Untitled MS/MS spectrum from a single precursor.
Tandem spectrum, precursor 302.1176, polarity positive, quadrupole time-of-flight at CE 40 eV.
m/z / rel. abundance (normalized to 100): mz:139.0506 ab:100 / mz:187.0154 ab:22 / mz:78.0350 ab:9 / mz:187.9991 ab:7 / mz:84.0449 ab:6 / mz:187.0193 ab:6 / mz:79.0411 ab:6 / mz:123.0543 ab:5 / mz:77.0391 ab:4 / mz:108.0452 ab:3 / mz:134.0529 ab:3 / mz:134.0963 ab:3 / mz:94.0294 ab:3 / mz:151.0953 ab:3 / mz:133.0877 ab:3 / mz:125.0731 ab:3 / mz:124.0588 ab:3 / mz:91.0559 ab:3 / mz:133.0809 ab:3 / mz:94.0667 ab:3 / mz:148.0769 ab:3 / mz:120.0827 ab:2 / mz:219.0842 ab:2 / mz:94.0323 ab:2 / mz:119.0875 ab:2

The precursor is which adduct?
[M+H]+
Write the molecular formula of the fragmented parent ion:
C12H20N3O4S+
Which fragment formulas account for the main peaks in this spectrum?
108.0452 C6H6NO+; 94.0294 C5H4NO+; 84.0449 C4H6NO+; 78.0350 C5H4N+; 77.0391 C6H5+
Note: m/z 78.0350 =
C5H4N+
The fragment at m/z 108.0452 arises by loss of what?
C6H14N2O3S
Provide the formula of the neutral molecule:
C12H19N3O4S
Sum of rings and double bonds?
5
What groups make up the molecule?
amide; alcohol; sulfonamide
Output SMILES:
Cn1cc(S(=O)(=O)N(CCO)C2CCC2)cc1C(N)=O
Record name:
4-[cyclobutyl(2-hydroxyethyl)sulfamoyl]-1-methyl-1H-pyrrole-2-carboxamide
